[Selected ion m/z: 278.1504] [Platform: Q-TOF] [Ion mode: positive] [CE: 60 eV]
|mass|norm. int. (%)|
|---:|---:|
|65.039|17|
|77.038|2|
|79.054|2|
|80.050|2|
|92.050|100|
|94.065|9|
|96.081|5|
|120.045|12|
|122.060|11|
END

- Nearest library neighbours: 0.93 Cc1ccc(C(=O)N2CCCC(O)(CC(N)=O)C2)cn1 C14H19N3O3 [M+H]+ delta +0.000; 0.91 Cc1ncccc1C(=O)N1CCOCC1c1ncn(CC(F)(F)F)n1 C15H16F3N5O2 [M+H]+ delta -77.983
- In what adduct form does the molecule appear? [M+H]+
- What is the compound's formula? C14H19N3O3
- Ring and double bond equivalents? 7
- Elucidated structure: Cc1cncc(C(=O)N2CCCC(O)(CC(N)=O)C2)c1
- Name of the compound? 2-[3-hydroxy-1-(5-methylpyridine-3-carbonyl)piperidin-3-yl]acetamide
